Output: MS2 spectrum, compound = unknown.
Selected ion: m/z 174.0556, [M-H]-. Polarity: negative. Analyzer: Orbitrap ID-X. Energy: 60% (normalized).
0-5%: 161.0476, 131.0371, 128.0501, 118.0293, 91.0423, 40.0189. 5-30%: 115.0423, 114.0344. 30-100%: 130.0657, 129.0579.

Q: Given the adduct [M-H]-, what is the neutral mass? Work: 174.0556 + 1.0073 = 175.0629 Da.
At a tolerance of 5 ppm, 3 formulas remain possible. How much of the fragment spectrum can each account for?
C5H10ClN5 +2.3 ppm, 1%
C10H9NO2 -2.6 ppm, 100%
C5H9F4NO +4.9 ppm, 0%
Under C10H9NO2, m/z 130.0657 reads as C9H8N-; under C5H10ClN5 it has no valid formula.
The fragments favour C10H9NO2 (-2.6 ppm; RDBE 7).
The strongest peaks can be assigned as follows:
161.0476 C9H7NO2-, loss of CH
130.0657 C9H8N-, loss of carbon dioxide (CO2)
129.0579 C9H7N-, loss of CHO2
115.0423 C8H5N-, loss of C2H3O2
114.0344 C8H4N-, loss of C2H4O2
Explained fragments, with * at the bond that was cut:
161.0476 *c1ccc2cc(C(=O)O)[nH]c2c1
130.0657 *c1cc2ccc(C)cc2[nH]1
129.0579 *c1cc2ccc(C)cc2[nH]1
115.0423 *c1ccc2cc(*)[nH]c2c1
Assigned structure Cc1ccc2cc(C(=O)O)[nH]c2c1; molecular formula C10H9NO2.
